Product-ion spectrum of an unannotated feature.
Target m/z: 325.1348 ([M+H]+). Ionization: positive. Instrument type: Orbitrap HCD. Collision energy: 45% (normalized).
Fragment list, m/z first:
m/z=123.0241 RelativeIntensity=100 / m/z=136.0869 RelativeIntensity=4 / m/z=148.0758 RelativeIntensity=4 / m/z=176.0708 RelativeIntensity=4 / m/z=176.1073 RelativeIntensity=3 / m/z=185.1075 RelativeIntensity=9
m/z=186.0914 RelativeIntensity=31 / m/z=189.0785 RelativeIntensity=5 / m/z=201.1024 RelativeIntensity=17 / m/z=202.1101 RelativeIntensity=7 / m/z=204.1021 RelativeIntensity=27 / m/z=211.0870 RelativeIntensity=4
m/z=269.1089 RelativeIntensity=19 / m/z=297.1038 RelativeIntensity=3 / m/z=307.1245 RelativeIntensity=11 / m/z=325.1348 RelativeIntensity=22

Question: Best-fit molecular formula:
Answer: C19H17FN2O2
Question: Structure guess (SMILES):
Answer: CC1C(=O)N2CCCc3cc(NC(=O)c4ccccc4F)cc1c32
